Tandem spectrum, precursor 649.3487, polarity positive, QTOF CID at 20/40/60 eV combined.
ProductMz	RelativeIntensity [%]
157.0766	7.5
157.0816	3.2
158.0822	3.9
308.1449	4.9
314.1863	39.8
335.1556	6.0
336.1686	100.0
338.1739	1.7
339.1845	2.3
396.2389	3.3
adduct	[2M+Na]+
formula	C18H23N3O2
fragments	336.1686 C18H23N3NaO2+, 157.0766 C10H9N2+
smiles	CC(C)C1OCCC1C(=O)NCc1nccn1-c1ccccc1
